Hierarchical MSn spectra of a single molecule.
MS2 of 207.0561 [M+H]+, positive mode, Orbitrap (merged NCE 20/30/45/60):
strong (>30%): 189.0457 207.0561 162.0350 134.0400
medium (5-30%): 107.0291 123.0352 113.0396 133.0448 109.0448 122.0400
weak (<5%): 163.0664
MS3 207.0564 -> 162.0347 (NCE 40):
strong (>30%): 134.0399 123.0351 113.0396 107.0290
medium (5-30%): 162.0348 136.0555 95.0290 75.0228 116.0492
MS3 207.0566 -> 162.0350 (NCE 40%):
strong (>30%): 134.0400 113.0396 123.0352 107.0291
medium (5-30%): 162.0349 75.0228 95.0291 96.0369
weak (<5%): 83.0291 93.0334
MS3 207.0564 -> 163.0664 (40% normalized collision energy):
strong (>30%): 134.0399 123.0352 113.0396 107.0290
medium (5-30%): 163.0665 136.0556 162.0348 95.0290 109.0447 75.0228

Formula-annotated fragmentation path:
C10H8FN2O2+ -(CH3NO)-> C9H5FNO+
C10H8FN2O2+ -(CH3NO)-> C9H5FNO+
C10H8FN2O2+ -(CO2)-> C9H8FN2+
Formula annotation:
C10H7FN2O2
Output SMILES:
O=C(O)c1cn[nH]c1-c1ccc(F)cc1
Putative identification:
3-(4-fluorophenyl)-1H-pyrazole-4-carboxylic acid
